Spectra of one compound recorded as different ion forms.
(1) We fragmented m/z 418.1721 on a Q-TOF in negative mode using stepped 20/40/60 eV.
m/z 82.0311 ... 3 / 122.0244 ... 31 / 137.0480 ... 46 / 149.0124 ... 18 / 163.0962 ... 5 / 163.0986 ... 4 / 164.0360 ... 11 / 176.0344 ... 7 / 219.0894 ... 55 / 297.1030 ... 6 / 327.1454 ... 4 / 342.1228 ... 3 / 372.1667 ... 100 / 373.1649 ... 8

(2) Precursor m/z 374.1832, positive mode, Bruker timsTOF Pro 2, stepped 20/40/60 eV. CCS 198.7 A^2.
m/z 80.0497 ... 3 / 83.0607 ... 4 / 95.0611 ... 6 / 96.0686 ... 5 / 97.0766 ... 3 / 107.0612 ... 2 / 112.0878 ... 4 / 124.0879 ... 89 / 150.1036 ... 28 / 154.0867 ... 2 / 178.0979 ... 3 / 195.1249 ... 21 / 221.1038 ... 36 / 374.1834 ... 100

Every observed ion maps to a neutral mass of 373.1739 from 418.1721 as [M+HCOO]-; 373.1759 from 374.1832 as [M+H]+.
FORMULA: C18H23N5O4
FRAGMENTS: from the [M+HCOO]- precursor, 372.1667 C18H22N5O4-; 219.0894 C10H11N4O2-; 176.0344 C9H6NO3-; 164.0360 C8H6NO3-; 163.0986 C8H11N4-
NAME: 1-(3,4-dimethoxyphenyl)-3-[1-(1,3-dimethyl-1H-pyrazol-5-yl)-2-oxopyrrolidin-3-yl]urea
SMILES: COc1ccc(NC(=O)NC2CCN(c3cc(C)nn3C)C2=O)cc1OC
